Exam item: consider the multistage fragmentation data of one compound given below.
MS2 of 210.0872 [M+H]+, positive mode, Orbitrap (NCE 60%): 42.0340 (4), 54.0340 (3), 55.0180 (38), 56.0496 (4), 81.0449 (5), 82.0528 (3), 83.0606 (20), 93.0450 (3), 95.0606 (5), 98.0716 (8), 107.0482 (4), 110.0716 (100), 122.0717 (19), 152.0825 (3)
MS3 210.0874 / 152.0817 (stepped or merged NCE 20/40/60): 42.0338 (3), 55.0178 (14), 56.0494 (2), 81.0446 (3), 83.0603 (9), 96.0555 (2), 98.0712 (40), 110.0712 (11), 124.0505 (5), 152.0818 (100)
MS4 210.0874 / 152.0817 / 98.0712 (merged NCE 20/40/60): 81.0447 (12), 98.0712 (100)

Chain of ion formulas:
C9H12N3O3+, minus C2H2O2 gives C7H10N3O+, minus C3H2O gives C4H8N3+
Q: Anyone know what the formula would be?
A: C9H11N3O3
Q: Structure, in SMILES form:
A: Cc1cc2n(n1)CCC(=O)N2CC(=O)O
Q: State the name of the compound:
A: 2-{2-methyl-5-oxo-4H,5H,6H,7H-pyrazolo[1,5-a]pyrimidin-4-yl}acetic acid
